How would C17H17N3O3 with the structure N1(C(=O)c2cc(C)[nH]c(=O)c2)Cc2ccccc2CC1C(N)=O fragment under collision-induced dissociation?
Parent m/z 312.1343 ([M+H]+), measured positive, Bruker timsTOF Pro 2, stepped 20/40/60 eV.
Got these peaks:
m/z	67.0193	80.0486	81.0344	108.0442	111.0770	136.0406	163.0373	267.0997	267.1126	268.1220
Intensity	93	128	99	420	144	579	88	151	1000	142
assignment	-	C5H6N+	-	C6H6NO+	-	C7H6NO2+	-	-	C16H15N2O2+	C16H16N2O2+
Collision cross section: 175.8
